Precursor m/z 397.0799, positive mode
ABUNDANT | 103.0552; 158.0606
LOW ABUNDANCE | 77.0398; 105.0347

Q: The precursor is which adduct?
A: [M+H]+
Q: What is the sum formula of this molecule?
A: C19H16N4O2S2
Q: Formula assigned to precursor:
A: C19H17N4O2S2+
Q: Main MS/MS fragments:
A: 158.0606 C10H8NO+; 105.0347 C7H5O+
Q: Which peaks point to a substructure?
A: 77.0398 = phenyl
Q: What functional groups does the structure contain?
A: methoxy; aniline nitrogen; thioether; benzene ring
Q: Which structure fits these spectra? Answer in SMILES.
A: COc1cccc(Nc2nnc(SCc3ncc(-c4ccccc4)o3)s2)c1
Q: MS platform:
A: Bruker timsTOF Pro 2
Q: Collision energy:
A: 40 eV
Q: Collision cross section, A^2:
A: 201.0
